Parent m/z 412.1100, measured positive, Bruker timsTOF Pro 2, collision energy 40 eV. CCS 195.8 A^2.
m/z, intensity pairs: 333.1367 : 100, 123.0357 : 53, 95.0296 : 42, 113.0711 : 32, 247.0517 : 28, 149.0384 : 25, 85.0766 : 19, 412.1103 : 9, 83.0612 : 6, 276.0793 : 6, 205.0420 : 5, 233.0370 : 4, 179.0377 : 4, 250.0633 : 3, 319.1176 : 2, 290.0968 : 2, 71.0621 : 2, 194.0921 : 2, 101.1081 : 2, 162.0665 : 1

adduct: [M+H]+
formula: C16H18FN5O5S
groups: amide; methoxy; sulfonamide; benzene ring; piperazine; aryl fluoride
smiles: O=S(N)(=O)N1CCN(C(=O)c2nn(-c3ccc(F)cc3)c(OC)cc2=O)CC1
